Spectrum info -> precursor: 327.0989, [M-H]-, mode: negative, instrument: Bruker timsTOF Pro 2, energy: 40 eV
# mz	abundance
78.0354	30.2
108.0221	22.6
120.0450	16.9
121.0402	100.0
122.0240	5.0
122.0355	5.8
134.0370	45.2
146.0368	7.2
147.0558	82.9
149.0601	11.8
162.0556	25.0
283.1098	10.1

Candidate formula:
C17H16N2O5
What's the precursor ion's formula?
C17H15N2O5-
Main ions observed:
162.0556 C9H8NO2-, 147.0558 C8H7N2O-, 134.0370 C8H6O2-, 121.0402 C6H5N2O-, 78.0354 C5H4N-
Functional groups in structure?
carboxylic acid, amide, methoxy, benzene ring, pyridine
Report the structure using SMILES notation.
COc1cccc2c1OCC(NC(=O)c1ccc(C(=O)O)nc1)C2
